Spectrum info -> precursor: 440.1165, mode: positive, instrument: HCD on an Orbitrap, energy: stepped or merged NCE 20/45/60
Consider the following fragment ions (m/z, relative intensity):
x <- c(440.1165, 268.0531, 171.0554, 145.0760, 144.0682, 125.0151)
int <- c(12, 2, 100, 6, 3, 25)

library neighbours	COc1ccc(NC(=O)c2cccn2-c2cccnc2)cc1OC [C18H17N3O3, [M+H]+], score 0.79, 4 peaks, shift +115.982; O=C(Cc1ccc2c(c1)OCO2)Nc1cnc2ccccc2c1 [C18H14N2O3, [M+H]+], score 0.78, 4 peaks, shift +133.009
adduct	[M+H]+
formula	C26H18ClN3O2
diagnostic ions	125.0151 = chlorobenzyl
smiles	O=C(Nc1ccc2ncccc2c1)C(=O)c1cn(Cc2ccc(Cl)cc2)c2ccccc12
name	Entasobulin
